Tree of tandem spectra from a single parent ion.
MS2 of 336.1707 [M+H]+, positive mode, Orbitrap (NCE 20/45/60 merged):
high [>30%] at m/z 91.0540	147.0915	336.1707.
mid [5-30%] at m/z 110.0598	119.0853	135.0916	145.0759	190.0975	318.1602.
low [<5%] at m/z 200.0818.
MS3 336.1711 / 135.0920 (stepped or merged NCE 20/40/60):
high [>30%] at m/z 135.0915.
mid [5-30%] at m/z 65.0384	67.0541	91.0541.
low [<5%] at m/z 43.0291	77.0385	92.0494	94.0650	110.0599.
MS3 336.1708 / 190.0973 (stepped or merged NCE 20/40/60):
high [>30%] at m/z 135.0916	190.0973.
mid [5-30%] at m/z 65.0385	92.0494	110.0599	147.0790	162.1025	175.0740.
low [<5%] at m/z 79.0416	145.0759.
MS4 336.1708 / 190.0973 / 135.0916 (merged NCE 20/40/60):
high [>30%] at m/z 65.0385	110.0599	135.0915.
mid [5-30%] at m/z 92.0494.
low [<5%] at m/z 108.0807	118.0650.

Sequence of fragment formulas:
C20H22N3O2+, minus C10H10O gives C10H12N3O+, minus C2HNO gives C8H11N2+
Candidate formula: C20H21N3O2
SMILES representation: CCC(C(=O)Nc1c(C)nc2ccc(C)cn2c1=O)c1ccccc1
